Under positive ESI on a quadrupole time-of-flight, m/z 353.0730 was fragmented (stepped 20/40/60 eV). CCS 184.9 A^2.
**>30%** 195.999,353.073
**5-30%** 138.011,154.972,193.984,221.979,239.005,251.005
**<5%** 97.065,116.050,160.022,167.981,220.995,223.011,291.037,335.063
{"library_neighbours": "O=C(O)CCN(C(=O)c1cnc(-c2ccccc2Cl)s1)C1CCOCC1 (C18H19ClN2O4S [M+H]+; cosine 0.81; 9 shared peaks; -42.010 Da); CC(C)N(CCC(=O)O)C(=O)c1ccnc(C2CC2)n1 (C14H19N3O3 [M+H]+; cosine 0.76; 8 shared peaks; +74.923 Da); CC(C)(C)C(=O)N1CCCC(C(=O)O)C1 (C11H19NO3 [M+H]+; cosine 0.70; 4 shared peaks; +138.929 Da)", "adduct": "[M+H]+", "candidate_formulas": "C10H16ClF3N2O6 (+2.3 ppm), C16H17ClN2O3S (+2.5 ppm), C12H16ClF2N4O2P (-2.9 ppm), C10H19ClF2N2O5S (-4.0 ppm), C12H18F5O2PS (-8.0 ppm); 139 CHNOPSFCl formulas within 10 ppm", "formula": "C16H17ClN2O3S", "fragments": "335.063 C16H16ClN2O2S+; 291.037 C14H12ClN2OS+; 251.005 C11H8ClN2OS+; 239.005 C10H8ClN2OS+; 221.979 C10H5ClNOS+; 195.999 C9H7ClNS+; 193.984 C9H5ClNS+; 97.065 C6H9O+", "smiles": "CC1OCCC1(O)CNC(=O)c1cnc(-c2ccccc2Cl)s1"}
